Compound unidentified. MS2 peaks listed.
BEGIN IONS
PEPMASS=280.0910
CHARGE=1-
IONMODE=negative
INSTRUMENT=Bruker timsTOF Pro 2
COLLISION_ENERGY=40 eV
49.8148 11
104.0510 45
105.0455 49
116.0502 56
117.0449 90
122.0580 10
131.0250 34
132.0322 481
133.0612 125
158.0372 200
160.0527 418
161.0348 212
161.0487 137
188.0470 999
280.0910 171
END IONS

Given [M-H]-, one obtains M = 280.0910 + 1.0073 = 281.0983 Da.
My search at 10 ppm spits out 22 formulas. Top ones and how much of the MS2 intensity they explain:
C8H16F5N3S -0.8 ppm, 79%
C13H13F2N3O2 +2.5 ppm, 95%
C8H14ClF2N7 +5.5 ppm, 72%
C7H16ClN7O3 -7.3 ppm, 73%
Since C13H13F2N3O2 explains more fragment intensity than any rival, it was chosen (+2.5 ppm, RDBE 8).
Taking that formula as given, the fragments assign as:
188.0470 C9H6N3O2-, loss of C4H6F2
161.0348 C8H5N2O2-, loss of C5H7F2N
132.0322 C7H4N2O-, loss of C6H8F2NO
131.0250 C7H3N2O-, loss of C6H9F2NO
117.0449 C7H5N2-, loss of C6H7F2NO2
105.0455 C6H5N2-, loss of C7H7F2NO2
Identified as O=C(c1cc(-c2ccoc2)n[nH]1)N1CC(CC(F)F)C1 (molecular formula C13H13F2N3O2).
